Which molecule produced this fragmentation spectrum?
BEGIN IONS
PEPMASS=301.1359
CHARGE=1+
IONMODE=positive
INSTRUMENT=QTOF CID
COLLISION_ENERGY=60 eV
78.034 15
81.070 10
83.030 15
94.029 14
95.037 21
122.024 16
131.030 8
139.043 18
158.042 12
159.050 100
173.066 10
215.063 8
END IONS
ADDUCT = [M+H]+
FORMULA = C14H18F2N2O3
SMILES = CC1(C)C(O)CCN1C(=O)c1ccnc(OCC(F)F)c1
NAME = 1-[2-(2,2-difluoroethoxy)pyridine-4-carbonyl]-2,2-dimethylpyrrolidin-3-ol
